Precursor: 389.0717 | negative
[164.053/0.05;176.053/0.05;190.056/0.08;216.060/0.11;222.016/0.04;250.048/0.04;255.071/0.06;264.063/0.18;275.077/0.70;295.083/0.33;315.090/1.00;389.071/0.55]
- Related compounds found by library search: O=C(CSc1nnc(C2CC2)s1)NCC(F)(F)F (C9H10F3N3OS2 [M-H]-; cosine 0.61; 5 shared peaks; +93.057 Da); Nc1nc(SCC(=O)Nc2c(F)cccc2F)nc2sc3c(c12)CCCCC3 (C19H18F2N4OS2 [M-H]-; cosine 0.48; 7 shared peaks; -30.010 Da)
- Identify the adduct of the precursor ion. [M-H]-
- Neutral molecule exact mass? 390.0796
- Composition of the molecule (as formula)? C15H17F3N4OS2
- Major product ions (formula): 264.063 C12H14N3S2-; 222.016 C9H8N3S2-; 216.060 C11H10N3S-
- Ring/double-bond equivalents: 8
- List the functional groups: amide, thioether, thiophene, pyrimidine, trifluoromethyl
- Structural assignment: CC1CCc2c(sc3nc(SCC(=O)NCC(F)(F)F)nc(N)c23)C1
- Which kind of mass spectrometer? Bruker timsTOF Pro 2
- Collision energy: 20/40/60 eV combined
- CCS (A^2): 186.1
